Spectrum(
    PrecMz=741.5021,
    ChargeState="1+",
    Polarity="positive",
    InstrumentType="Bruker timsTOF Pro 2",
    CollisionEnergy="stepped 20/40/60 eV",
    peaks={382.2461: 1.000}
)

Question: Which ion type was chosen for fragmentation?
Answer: [2M+Na]+
Question: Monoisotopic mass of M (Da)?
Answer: 359.2573
Question: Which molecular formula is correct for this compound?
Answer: C21H33N3O2
